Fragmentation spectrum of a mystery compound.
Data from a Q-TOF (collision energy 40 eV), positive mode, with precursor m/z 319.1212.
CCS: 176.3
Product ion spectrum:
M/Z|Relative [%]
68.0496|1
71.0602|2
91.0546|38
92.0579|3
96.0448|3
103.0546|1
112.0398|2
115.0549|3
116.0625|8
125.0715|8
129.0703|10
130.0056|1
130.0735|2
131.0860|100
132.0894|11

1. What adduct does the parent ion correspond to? [M+H]+
2. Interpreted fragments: 131.0860 C10H11+; 129.0703 C10H9+; 91.0546 C7H7+
3. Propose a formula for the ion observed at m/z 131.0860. C10H11+
4. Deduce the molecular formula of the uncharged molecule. C17H19ClN2O2
5. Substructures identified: amide, benzene ring, aryl chloride
6. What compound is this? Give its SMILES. Cc1noc(Cl)c1CC(=O)N(C)C1CCc2ccccc2C1
